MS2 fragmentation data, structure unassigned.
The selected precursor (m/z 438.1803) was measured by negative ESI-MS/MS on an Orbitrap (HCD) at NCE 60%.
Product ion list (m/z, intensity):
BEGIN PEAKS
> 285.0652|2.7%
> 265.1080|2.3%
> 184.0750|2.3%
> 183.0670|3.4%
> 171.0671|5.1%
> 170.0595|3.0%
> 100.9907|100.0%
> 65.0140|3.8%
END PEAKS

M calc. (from [M-H]-): 438.1803 + 1.0073 = 439.1876 Da
78 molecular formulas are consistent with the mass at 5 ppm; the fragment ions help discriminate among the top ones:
C17H31FN3O7P -1.8 ppm, 100%
C18H31ClFN3O6 -2.2 ppm, 100%
C21H26N7O2P -2.2 ppm, 100%
C22H26ClN7O -2.6 ppm, 100%
Explained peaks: C22H26ClN7O ties C21H26N7O2P. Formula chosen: C22H26ClN7O (-2.6 ppm, RDBE 13).
Sub-formulas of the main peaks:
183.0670 C10H7N4-, loss of C12H18ClN3O
171.0671 C9H7N4-, loss of C13H18ClN3O
100.9907 C3H2ClN2-, loss of C19H23N5O
65.0140 C3HN2-, loss of C19H24ClN5O
Answer: C22H26ClN7O, O=C(C1CCCN(c2ccc3[nH]c(C4(n5cc(Cl)cn5)CC4)nc3n2)C1)N1CCCC1
